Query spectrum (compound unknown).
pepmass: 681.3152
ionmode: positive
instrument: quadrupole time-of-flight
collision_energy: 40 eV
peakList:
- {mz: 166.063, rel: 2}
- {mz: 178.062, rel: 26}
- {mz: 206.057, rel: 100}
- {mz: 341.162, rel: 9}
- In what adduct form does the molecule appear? [2M+H]+
- Mass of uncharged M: 340.1535
- What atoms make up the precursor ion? C36H41N8O6+
- What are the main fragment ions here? 341.162 C18H21N4O3+; 206.057 C9H8N3O3+; 178.062 C8H8N3O2+
- Give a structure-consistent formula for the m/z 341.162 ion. C18H21N4O3+
- Which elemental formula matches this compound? C18H20N4O3
- What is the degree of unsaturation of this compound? 11
- What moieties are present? amide, nitrile, benzene ring, pyrimidine
- Top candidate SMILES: N(C(=O)Cn1c(=O)c(C#N)c(C)n(C)c1=O)c1c(C)cccc1CC
- Compound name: 2-(5-cyano-3,4-dimethyl-2,6-dioxo-1,2,3,6-tetrahydropyrimidin-1-yl)-N-(2-ethyl-6-methylphenyl)acetamide
